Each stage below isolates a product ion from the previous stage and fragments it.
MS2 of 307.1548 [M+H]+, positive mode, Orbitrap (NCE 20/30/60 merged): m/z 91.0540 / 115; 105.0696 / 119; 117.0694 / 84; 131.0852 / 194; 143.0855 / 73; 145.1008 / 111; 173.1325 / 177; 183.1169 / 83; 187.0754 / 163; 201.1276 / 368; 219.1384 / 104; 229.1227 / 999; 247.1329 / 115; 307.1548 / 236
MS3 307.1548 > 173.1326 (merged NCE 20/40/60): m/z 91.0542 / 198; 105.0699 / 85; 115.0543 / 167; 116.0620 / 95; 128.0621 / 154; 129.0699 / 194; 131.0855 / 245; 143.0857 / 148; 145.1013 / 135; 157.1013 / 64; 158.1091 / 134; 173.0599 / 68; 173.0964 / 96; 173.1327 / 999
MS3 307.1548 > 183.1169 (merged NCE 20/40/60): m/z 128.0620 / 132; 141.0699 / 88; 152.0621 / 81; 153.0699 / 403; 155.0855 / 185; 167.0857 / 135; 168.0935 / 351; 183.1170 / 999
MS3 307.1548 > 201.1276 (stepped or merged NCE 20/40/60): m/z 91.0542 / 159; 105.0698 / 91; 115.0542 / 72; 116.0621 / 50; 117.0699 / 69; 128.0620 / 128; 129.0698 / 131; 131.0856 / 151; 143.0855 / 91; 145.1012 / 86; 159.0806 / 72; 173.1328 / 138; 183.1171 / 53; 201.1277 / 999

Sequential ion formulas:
C17H23O5+ -(C4H6O5)-> C13H17+
C17H23O5+ -(C3H8O5)-> C14H15+
C17H23O5+ -(C3H6O4)-> C14H17O+
{"formula": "C17H22O5", "np_class": "Terpenoids; Sesquiterpenoids", "name": "(9a-hydroxy-3,8a-dimethyl-5-methylidene-2-oxo-4,4a,6,7,8,9-hexahydrobenzo[f][1]benzofuran-8-yl) acetate", "smiles": "C=C1CCC(OC(C)=O)C2(C)CC3(O)OC(=O)C(C)=C3CC12", "reported_from": "Smyrnium olusatrum, Smyrnium perfoliatum"}
